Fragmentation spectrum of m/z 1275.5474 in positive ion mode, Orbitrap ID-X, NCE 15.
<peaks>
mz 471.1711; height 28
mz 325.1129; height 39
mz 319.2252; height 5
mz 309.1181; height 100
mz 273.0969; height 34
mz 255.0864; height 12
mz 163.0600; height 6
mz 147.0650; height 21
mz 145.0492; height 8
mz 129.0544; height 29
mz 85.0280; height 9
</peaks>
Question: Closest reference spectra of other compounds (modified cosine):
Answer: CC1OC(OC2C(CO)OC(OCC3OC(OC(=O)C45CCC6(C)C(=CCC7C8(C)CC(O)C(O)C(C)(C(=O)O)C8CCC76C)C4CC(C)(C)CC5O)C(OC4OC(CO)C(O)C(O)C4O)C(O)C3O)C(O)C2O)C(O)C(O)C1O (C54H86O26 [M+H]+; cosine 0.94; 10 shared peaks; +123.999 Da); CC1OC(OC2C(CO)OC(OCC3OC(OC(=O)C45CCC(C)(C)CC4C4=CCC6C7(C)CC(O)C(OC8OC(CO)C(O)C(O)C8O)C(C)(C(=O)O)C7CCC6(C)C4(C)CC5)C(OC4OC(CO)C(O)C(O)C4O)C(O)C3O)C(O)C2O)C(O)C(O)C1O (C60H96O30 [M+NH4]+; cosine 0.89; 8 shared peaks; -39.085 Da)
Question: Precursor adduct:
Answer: [M+H]+
Question: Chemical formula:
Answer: C56H90O32
Question: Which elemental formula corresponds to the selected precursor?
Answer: C56H91O32+
Question: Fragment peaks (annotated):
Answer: 471.1711 C18H31O14+, 147.0650 C6H11O4+, 129.0544 C6H9O3+
Question: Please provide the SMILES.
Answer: C=C1CC23CCC4C(C)(C(=O)OC5OC(CO)C(O)C(OC6OC(CO)C(O)C(O)C6O)C5OC5OC(C)C(O)C(O)C5O)CCCC4(C)C2CCC1(OC1OC(CO)C(O)C(OC2OC(CO)C(O)C(O)C2O)C1OC1OC(CO)C(O)C(O)C1O)C3
Question: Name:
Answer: Rebaudioside n
